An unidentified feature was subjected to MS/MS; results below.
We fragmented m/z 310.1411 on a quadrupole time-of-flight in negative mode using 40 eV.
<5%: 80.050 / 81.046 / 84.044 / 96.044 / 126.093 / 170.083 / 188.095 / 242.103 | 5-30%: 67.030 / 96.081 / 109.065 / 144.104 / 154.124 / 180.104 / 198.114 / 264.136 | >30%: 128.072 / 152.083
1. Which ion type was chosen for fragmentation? [M+HCOO]-
2. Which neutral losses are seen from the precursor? CH2O2 (formic acid from the adduct) to 264.136
3. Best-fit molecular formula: C13H19N3O3
4. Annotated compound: rac-(1R,2S)-2-[3-(1-methyl-1H-pyrazol-4-yl)propanamido]cyclopentane-1-carboxylic acid
5. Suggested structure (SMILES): Cn1cc(CCC(=O)NC2CCCC2C(=O)O)cn1
